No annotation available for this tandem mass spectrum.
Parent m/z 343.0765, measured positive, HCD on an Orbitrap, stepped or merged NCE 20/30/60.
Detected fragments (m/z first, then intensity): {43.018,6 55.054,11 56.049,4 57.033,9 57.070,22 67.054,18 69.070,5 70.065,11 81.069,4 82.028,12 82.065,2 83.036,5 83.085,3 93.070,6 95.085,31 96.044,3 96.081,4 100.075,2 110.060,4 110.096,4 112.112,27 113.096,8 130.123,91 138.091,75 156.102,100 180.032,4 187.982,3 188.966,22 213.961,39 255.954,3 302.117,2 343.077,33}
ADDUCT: [M+H]+
NEUTRAL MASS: 342.0691
PRECURSOR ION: C13H20BrN4O2+
FRAGMENTS: 213.961 C6H5BrN3O+, 156.102 C8H14NO2+, 138.091 C8H12NO+, 130.123 C7H16NO+, 112.112 C7H14N+, 95.085 C7H11+, 67.054 C5H7+, 57.070 C4H9+
DIAGNOSTIC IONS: 57.070 = butyl cation
FORMULA: C13H19BrN4O2
RDBE: 6
GROUPS: alcohol; urea; piperidine; pyrimidine; aryl bromide
SMILES: CC1(C)CN(C(=O)NCc2ncc(Br)cn2)CCC1O
